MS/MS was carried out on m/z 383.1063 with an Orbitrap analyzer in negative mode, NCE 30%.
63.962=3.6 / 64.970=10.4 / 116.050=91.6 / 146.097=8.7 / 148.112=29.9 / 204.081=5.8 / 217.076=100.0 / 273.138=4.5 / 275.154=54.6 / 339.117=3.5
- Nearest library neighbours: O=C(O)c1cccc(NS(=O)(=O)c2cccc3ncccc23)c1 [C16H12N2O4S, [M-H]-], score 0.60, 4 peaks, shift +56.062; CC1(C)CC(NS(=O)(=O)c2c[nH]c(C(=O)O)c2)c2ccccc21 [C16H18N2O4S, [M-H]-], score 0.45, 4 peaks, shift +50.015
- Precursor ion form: [M-H]-
- neutral_monoisotopic_mass: 384.1144
- Write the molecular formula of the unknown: C20H20N2O4S
- Neutral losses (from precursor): CO2 (carbon dioxide) to 339.117
- Rings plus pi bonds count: 12
- What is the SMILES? CCCCN(c1ccccc1C(=O)O)S(=O)(=O)c1cccc2cccnc12
